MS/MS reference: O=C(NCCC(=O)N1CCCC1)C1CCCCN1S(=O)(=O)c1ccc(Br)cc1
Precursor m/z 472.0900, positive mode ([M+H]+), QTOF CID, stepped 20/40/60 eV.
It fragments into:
# strong (> 30 %)
301.984 472.092 154.950 218.911
# medium (5–30 %)
72.081 126.092 401.018 143.119 182.957 84.081
CCS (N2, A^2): 203.4
